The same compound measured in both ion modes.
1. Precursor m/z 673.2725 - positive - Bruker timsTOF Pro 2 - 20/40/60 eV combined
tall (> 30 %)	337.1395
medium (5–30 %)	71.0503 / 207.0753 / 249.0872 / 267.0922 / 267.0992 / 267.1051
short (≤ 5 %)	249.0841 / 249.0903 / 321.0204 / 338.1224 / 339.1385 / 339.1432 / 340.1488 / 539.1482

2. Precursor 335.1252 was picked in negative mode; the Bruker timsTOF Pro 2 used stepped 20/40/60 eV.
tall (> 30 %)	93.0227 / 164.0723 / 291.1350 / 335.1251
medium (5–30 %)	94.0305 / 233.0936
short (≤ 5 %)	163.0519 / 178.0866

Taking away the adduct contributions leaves 336.1326 from 673.2725 as [2M+H]+, 336.1325 from 335.1252 as [M-H]-.
1. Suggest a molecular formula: C16H20N2O6
2. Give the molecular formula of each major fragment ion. from the [M-H]- precursor, 291.1350 C15H19N2O4-, 233.0936 C12H13N2O3-, 164.0723 C9H10NO2-, 94.0305 C5H4NO-, 93.0227 C5H3NO-
3. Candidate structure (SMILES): O=C(O)CC1COCCN1C(=O)c1ccnc(OC2CCOC2)c1
